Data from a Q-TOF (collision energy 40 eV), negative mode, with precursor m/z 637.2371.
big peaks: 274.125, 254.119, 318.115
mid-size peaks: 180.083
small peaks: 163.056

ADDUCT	[2M-H]-
FORMULA	C17H18FNO4
PRECURSOR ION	C34H35F2N2O8-
FRAGMENTS	318.115 C17H17FNO4-, 274.125 C16H17FNO2-, 254.119 C16H16NO2-
SMILES	Cc1cc(CNC(=O)C(C)Cc2cccc(F)c2)oc1C(=O)O
